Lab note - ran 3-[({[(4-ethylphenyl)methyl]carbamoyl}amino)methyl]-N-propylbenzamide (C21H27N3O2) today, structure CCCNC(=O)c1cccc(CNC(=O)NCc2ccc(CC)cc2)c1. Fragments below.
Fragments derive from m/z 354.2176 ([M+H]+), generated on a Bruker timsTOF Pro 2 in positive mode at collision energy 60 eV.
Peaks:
**30-100%** 91.0547 [C7H7+] 104.0626 [C8H8+] 117.0703 [C9H9+] 119.0862 [C9H11+]
**5-30%** 77.0391 [C6H5+] 79.0549 [C6H7+] 93.0706 [C7H9+] 103.0549 [C8H7+] 115.0550 [C9H7+] 160.0403 [C9H6NO2+]
**0-5%** 78.0471 [C6H6+] 89.0398 [C7H5+] 119.0495 [C8H7O+]
CCS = 189.8
